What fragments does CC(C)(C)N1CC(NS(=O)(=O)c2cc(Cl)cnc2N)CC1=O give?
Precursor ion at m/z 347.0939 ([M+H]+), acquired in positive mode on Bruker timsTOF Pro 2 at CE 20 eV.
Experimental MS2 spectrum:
strong (>30%): 207.995 291.032 [C9H12ClN4O3S+]
medium (5-30%): 84.045 [C4H6NO+] 190.968 [C5H4ClN2O2S+] 347.094 [C13H20ClN4O3S+]
weak (<5%): 127.006 [C5H4ClN2+] 274.006 [C9H9ClN3O3S+]
